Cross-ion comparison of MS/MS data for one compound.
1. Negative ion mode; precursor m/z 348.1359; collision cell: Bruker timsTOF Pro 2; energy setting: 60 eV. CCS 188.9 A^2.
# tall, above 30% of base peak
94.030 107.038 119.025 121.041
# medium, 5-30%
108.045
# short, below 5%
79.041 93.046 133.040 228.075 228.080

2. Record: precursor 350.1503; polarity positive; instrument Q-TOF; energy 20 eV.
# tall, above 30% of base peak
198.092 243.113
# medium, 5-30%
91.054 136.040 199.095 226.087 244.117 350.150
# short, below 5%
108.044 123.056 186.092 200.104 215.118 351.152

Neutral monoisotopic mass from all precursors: 349.1432 from 348.1359 as [M-H]-; 349.1430 from 350.1503 as [M+H]+.
Formula: C20H19N3O3
Fragments: from the [M+H]+ precursor, 243.113 C14H15N2O2+; 226.087 C14H12NO2+; 198.092 C13H12NO+; 136.040 C7H6NO2+; 91.054 C7H7+
Smiles: n1cccc(CNC(=O)c2ccc(C)[nH]c2=O)c1OCc1ccccc1
